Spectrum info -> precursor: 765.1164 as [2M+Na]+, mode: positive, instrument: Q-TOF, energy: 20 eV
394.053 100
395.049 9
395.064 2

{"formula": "C16H15F2NO5S"}
